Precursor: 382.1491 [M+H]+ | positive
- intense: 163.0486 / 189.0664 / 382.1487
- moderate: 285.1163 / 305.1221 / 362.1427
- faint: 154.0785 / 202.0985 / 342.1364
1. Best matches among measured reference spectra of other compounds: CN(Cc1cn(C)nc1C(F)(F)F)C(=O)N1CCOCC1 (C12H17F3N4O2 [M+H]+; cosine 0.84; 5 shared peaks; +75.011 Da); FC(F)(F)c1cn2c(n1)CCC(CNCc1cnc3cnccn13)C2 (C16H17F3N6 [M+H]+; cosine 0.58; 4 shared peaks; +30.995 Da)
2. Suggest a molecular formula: C17H18F3N5O2
3. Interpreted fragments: 362.1427 C17H18F2N5O2+, 189.0664 C10H9N2O2+, 163.0486 C6H6F3N2+
4. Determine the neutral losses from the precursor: FH (hydrogen fluoride) to 362.1427
5. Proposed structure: CCn1c(=O)[nH]c2cc(C(=O)N(C)Cc3cn(C)nc3C(F)(F)F)ccc21
6. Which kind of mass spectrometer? Bruker timsTOF Pro 2
7. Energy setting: 20 eV
8. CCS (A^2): 188.7
